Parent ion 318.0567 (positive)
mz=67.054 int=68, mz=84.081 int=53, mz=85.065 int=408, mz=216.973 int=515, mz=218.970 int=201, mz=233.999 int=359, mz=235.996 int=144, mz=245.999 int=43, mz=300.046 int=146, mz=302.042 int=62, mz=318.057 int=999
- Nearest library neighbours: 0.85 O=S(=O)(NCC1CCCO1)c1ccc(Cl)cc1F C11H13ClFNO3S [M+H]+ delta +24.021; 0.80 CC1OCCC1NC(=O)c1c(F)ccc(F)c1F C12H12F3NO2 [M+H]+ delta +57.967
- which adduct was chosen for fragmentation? [M+H]+
- exact_mass_neutral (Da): 317.0489
- Elemental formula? C13H16ClNO4S
- Which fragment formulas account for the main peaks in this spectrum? 300.046 C13H15ClNO3S+, 245.999 C9H9ClNO3S+, 233.999 C8H9ClNO3S+, 216.973 C8H6ClO3S+, 85.065 C5H9O+, 84.081 C5H10N+, 67.054 C5H7+
- From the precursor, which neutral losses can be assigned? H2O (water) to 300.046
- Propose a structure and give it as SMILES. CS(=O)(=O)c1ccc(Cl)c(C(=O)NCC2CCCO2)c1
- Title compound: 2-chloro-5-methanesulfonyl-N-[(oxolan-2-yl)methyl]benzamide
- Instrument: Bruker timsTOF Pro 2
- Energy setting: 20 eV
- CCS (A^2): 172.6
